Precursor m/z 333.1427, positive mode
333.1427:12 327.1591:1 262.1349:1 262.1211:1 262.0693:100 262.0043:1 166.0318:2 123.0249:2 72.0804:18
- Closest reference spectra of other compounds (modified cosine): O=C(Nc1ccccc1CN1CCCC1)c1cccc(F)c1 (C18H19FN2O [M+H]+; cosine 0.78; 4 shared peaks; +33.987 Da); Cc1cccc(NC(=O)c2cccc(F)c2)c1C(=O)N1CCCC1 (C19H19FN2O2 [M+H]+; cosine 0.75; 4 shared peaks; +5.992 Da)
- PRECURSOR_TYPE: [M+H]+
- Formulas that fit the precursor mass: C17H23ClF2O2 (-0.1 ppm), C18H21FN2OS (-1.3 ppm), C10H23ClF2N6S (-2.2 ppm), C20H25ClS (-3.4 ppm), C13H24N4O2S2 (+4.1 ppm); 28 CHNOPSFCl formulas within 5 ppm
- Chemical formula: C18H21FN2OS
- Assigned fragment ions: 262.0693 C14H13FNOS+; 72.0804 C4H10N+
- Resolved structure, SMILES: Cc1sc(NC(=O)c2ccccc2F)c(CN2CCCC2)c1C
- Instrument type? Orbitrap ID-X
- Energy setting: NCE 15%
